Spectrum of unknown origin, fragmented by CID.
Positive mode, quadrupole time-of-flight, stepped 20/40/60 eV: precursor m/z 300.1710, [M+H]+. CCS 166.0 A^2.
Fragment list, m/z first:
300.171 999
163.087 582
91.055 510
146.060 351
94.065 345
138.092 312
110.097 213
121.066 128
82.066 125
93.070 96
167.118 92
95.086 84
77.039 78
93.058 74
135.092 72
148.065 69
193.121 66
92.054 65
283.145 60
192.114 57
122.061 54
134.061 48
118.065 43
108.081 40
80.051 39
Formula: C17H21N3O2
Smiles: Cc1ccccc1OCc1noc(C2CC3CCC2NC3)n1
Name: 6-{3-[(2-methylphenoxy)methyl]-1,2,4-oxadiazol-5-yl}-2-azabicyclo[2.2.2]octane
